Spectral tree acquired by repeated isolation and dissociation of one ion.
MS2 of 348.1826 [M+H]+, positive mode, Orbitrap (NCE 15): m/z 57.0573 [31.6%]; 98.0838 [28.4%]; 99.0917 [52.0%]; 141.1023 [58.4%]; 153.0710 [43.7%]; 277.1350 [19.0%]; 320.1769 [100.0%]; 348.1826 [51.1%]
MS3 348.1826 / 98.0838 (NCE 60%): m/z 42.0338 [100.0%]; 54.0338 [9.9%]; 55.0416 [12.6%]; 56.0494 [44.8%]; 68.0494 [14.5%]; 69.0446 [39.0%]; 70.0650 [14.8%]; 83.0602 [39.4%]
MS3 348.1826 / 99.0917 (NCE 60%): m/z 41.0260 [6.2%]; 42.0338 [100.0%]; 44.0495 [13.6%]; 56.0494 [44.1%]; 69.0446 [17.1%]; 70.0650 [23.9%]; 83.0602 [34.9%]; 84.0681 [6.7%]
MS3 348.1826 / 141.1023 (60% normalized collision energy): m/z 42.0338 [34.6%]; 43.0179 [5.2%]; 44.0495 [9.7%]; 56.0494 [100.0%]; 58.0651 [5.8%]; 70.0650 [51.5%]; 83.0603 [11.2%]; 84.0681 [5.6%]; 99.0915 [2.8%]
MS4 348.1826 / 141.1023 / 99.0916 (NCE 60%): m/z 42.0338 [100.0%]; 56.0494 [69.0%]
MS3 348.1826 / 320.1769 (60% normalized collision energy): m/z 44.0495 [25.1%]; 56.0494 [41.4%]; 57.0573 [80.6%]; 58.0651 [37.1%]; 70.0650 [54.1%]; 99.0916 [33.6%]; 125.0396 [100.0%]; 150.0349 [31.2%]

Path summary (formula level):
C17H23FN5O2+, minus C12H13FN3O2 gives C5H10N2+
C17H23FN5O2+, minus C12H12FN3O2 gives C5H11N2+
C17H23FN5O2+, minus C10H10FN3O gives C7H13N2O+, minus C2H2O gives C5H11N2+
C17H23FN5O2+, minus N2 gives C17H23FN3O2+
Q: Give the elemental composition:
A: C17H22FN5O2
Q: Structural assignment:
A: CCOc1ccc(-c2cn(CC(=O)N3CCN(C)CC3)nn2)cc1F
